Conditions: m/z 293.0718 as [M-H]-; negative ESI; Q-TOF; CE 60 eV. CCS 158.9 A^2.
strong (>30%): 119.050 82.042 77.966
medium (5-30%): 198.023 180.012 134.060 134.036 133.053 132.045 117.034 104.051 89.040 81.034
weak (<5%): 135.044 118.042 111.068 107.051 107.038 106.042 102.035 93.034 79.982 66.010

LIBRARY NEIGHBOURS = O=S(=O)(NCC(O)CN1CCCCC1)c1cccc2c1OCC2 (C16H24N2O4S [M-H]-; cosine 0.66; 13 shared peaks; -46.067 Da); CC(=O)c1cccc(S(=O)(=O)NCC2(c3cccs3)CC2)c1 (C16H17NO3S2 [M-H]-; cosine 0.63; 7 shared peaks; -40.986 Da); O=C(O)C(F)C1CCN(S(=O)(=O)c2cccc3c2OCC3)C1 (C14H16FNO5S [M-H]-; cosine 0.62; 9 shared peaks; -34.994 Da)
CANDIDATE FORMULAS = C12H14N4O3S (+1.4 ppm), C7H17F3N4OS2 (-1.7 ppm), C9H12F2N4O5 (+5.1 ppm); 49 CHNOPSFCl formulas within 10 ppm
FORMULA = C12H14N4O3S
FRAGMENTS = 119.050 C8H7O-; 82.042 C3H4N3-; 77.966 NO2S-
SMILES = O=S(=O)(NCCc1ncn[nH]1)c1cccc2c1OCC2
